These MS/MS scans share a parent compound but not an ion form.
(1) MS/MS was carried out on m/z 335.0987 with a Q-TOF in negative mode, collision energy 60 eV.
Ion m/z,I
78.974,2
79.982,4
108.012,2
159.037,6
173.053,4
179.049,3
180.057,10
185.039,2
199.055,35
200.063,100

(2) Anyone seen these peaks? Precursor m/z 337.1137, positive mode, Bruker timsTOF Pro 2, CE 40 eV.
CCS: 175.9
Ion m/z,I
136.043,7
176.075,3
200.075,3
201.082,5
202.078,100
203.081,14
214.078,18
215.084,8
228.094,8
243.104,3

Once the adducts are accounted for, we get 336.1060 from 335.0987 as [M-H]-, 336.1064 from 337.1137 as [M+H]+.
{"formula": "C15H17FN4O2S", "fragments": "from the [M-H]- precursor, 200.063 C11H7FN3-, 180.057 C11H6N3-, 173.053 C10H6FN2-, 79.982 H2NO2S-", "smiles": "CCS(=O)(=O)NCCNc1c(C#N)cnc2c(C)cc(F)cc12"}
